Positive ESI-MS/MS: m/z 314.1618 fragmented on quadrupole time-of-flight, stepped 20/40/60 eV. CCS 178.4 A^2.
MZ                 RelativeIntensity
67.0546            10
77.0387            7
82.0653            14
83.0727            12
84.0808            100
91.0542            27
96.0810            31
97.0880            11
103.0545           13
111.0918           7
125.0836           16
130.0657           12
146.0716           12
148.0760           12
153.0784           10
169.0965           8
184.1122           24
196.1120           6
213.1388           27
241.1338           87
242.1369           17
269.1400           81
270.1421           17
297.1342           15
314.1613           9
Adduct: [M+H]+
Identify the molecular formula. C16H19N5O2
Please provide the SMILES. NC(=O)C1(NC(=O)Cn2cc(-c3ccccc3)nn2)CCCC1
